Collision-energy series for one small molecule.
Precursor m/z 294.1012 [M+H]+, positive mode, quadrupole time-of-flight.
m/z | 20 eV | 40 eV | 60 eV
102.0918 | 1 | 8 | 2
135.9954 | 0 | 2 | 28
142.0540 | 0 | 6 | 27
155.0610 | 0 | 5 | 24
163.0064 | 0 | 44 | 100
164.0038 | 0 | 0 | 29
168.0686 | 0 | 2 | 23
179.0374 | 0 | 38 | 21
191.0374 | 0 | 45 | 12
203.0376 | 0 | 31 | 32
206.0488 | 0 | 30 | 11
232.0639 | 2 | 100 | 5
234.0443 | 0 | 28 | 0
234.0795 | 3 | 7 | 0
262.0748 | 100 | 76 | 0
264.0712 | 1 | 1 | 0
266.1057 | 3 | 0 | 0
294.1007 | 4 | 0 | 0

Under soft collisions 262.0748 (C13H13ClN3O+) leads; under hard collisions 163.0064 (C8H4ClN2+) leads.
Peak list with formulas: 262.0748 C13H13ClN3O+; 234.0443 C11H9ClN3O+; 232.0639 C12H11ClN3+; 206.0488 C10H9ClN3+; 203.0376 C11H8ClN2+; 191.0374 C10H8ClN2+; 179.0374 C9H8ClN2+; 168.0686 C11H8N2+
Which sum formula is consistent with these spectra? C14H16ClN3O2
Annotation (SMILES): COCCN1CCN(c2cc(Cl)ccc2C#N)CC1=O
